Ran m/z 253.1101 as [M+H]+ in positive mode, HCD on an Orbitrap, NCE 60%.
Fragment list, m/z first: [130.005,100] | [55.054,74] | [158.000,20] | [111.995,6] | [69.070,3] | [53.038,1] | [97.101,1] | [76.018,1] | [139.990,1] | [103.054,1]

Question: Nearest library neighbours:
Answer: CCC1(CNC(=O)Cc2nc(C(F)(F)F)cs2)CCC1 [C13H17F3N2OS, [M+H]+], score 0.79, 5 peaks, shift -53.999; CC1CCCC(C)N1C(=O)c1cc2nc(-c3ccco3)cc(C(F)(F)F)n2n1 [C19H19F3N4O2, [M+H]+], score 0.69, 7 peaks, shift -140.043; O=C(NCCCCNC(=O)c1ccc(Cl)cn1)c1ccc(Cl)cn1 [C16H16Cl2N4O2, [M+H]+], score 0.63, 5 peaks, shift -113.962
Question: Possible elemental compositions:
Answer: C13H17ClN2O (-0.5 ppm), C8H14F2N4O3 (-2.3 ppm), C10H18ClFN2O2 (-5.0 ppm); 8 CHNOPSFCl formulas within 5 ppm
Question: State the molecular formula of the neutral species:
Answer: C13H17ClN2O
Question: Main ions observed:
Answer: 111.995 C5H3ClN+, 69.070 C5H9+, 55.054 C4H7+
Question: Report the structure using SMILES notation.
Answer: CC(NC(=O)c1ncccc1Cl)C1CCCC1
